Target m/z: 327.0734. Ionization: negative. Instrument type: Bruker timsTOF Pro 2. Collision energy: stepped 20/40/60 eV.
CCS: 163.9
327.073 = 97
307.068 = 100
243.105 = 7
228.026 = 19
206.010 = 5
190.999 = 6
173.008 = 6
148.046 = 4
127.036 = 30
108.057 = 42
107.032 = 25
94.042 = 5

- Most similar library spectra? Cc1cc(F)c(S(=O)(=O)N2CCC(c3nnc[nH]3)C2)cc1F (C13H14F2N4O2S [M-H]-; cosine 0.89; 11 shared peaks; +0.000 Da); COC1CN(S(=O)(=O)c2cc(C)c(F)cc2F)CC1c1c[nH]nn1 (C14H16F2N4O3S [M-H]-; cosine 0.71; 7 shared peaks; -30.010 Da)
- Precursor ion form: [M-H]-
- Assigned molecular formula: C13H14F2N4O2S
- Write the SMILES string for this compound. Cc1cc(S(=O)(=O)N2CCC(c3nnc[nH]3)C2)c(F)cc1F
